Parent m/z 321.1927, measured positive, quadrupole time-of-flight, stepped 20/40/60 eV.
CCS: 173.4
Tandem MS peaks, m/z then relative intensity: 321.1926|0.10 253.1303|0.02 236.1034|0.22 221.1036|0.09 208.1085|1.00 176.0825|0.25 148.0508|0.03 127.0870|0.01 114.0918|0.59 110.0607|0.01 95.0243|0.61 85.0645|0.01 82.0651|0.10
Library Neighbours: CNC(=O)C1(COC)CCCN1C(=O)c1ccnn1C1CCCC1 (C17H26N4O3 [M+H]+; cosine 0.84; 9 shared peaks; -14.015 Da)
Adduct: [M+H]+
Neutral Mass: 320.1848
Formula: C16H24N4O3
Fragments: 236.1034 C11H14N3O3+; 208.1085 C10H14N3O2+; 176.0825 C9H10N3O+; 114.0918 C6H12NO+; 95.0243 C4H3N2O+
Smiles: COCC1(C(N)=O)CCCN1C(=O)c1ccnn1C1CCCC1
